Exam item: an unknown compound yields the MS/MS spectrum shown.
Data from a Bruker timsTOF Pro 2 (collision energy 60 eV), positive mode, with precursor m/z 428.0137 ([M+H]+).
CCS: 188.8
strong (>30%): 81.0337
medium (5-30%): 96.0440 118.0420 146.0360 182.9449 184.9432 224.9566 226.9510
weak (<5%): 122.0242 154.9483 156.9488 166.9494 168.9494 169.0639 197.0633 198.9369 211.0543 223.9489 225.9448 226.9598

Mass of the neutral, [M+H]+ basis: 428.0137 - 1.0073 = 427.0064 Da
Allowing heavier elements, C20H14BrNO5 fits at +2.1 ppm (RDBE 14).
Observed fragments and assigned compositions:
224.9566 C9H6BrO2+, loss of C11H9NO3
146.0360 C9H6O2+, loss of C11H9BrNO3
118.0420 C8H6O+, loss of C12H9BrNO4
96.0440 C5H6NO+, loss of C15H9BrO4
81.0337 C5H5O+, loss of C15H10BrNO4
Matched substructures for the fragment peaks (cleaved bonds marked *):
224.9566 *c1cc(=O)c2cc(Br)ccc2o1
146.0360 *c1ccc2oc(*)cc(=O)c2c1
All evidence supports C20H14BrNO5 with the connectivity O=C(c1cc(=O)c2cc(Br)ccc2o1)N(Cc1ccco1)Cc1ccco1.
